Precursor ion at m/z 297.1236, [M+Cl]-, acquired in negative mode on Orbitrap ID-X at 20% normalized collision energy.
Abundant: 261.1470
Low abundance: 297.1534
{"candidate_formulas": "C12H18N6O (0.0 ppm), C14H21F3O (-1.0 ppm), C12H26N2S2 (+1.7 ppm), C7H18F4N6 (+4.9 ppm); 6 CHNOPSFCl formulas within 5 ppm", "formula": "C12H18N6O", "fragments": "261.1470 C12H17N6O-", "name": "N-(1-tert-butyl-3-methyl-1H-pyrazol-5-yl)-2-(1H-1,2,4-triazol-1-yl)acetamide", "smiles": "Cc1cc(NC(=O)Cn2cncn2)n(C(C)(C)C)n1"}
